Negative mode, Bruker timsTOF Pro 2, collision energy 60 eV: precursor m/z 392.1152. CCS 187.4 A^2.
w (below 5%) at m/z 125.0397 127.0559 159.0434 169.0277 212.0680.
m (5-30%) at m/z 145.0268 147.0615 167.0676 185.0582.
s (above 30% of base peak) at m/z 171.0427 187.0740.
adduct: [M+HCOO]-
neutral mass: 347.1167
formula: C16H20F3NO2S
rdbe: 6
smiles: CCC(C(=O)NCC1(O)CCSC1)c1cccc(C(F)(F)F)c1
